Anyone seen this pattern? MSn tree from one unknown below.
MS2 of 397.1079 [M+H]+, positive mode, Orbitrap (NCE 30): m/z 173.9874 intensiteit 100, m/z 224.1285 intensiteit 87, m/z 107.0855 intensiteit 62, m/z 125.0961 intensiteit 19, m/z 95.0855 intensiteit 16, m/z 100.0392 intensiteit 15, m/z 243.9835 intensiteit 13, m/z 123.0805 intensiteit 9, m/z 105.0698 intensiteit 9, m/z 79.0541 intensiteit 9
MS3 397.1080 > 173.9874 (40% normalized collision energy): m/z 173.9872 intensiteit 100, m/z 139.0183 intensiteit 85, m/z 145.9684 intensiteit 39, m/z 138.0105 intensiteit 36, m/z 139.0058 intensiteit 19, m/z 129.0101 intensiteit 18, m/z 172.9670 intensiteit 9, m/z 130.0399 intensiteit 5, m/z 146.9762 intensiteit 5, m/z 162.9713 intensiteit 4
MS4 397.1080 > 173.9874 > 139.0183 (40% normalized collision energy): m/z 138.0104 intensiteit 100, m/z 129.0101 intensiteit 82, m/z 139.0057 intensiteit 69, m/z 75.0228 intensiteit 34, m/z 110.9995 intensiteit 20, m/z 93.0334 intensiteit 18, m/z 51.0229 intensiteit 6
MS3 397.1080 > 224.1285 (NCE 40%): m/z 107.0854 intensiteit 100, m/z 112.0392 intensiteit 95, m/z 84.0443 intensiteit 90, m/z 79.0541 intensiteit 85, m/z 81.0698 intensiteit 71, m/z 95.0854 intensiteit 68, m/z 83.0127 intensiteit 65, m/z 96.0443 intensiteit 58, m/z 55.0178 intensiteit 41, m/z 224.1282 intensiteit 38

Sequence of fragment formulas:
C19H23Cl2N2O3+ -(C12H17NO3)-> C7H6Cl2N+ -(Cl)-> C7H6ClN+
C19H23Cl2N2O3+ -(C7H5Cl2N)-> C12H18NO3+
formula: C19H22Cl2N2O3
smiles: O=C(C1CC(=O)N(c2cc(Cl)cc(Cl)c2)C1)N1CC(C2CCOCC2)C1
name: 1-(3,5-dichlorophenyl)-4-[3-(oxan-4-yl)azetidine-1-carbonyl]pyrrolidin-2-one
